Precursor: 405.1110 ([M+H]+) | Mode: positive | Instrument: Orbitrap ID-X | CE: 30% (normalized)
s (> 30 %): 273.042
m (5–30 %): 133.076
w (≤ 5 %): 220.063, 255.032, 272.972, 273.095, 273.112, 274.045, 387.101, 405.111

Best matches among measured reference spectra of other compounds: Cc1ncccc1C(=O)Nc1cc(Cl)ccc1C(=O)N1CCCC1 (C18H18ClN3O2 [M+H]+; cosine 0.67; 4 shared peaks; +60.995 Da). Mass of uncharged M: 404.1040. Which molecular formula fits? C22H17ClN4O2. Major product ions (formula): 255.032 C14H8ClN2O+, 133.076 C8H9N2+. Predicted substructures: amide, benzene ring, pyridine, imidazole, aryl chloride. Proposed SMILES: CC(=O)Nc1ccc(NC(=O)c2nc3ccccn3c2-c2ccc(Cl)cc2)cc1. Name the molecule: 3-(4-CHLOROPHENYL)-N-(4-ACETAMIDOPHENYL)IMIDAZO[1,2-A]PYRIDINE-2-CARBOXAMIDE.
